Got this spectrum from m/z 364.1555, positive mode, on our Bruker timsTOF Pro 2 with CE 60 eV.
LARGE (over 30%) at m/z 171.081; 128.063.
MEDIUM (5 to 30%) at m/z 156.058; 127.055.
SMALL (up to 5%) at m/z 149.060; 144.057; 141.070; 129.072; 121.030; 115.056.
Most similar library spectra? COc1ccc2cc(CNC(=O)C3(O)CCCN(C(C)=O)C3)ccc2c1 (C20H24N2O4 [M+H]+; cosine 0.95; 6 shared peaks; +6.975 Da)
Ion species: [M+H]+
Empirical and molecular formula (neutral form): C22H21NO4
Parent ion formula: C22H22NO4+
Substructures: amide, methoxy, benzene ring
Give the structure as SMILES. COc1ccc2cc(CNC(=O)C3Oc4ccccc4OC3C)ccc2c1
